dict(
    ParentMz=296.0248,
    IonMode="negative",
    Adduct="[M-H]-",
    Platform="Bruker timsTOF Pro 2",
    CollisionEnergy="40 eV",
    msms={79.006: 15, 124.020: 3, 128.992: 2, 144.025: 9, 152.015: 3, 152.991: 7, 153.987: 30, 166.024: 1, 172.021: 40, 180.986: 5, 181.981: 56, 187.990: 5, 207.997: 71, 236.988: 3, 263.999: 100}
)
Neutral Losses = CH4O (methanol) to 263.999
Formula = C12H9ClFN3O3
Groups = ester, amide, methoxy, benzene ring, pyrazole, aryl fluoride, aryl chloride
Smiles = c1cc(C(=O)Nc2cn[nH]c2C(=O)OC)cc(Cl)c1F
Name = methyl 4-(3-chloro-4-fluorobenzamido)-1H-pyrazole-3-carboxylate
